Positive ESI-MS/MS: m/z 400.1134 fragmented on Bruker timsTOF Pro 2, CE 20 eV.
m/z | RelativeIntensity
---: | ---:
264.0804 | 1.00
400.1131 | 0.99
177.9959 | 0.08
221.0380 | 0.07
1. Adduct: [M+H]+
2. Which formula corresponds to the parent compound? C20H18FN3O3S
3. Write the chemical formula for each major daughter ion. 264.0804 C12H14N3O2S+; 221.0380 C10H9N2O2S+; 177.9959 C8H4NO2S+
4. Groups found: amide, benzene ring, piperazine, furan, thiazole, aryl fluoride
5. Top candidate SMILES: O=C(Cc1ccccc1F)N1CCN(C(=O)c2csc(-c3ccoc3)n2)CC1
